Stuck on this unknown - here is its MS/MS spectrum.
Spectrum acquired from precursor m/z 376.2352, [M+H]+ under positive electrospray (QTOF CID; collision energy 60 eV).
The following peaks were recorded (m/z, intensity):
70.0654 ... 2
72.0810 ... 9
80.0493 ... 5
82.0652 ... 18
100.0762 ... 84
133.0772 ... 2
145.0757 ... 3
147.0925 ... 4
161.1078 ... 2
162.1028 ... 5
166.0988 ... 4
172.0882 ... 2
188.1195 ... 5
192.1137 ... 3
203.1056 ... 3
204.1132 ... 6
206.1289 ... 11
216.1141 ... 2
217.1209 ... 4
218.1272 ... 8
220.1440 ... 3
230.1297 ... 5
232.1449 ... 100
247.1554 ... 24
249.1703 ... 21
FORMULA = C19H29N5O3
GROUPS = amide; secondary amine; aniline nitrogen; piperidine; morpholine; pyrimidine
SMILES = CC1OCCNC1C(=O)N1CCC(c2nccc(N3CCOCC3)n2)CC1
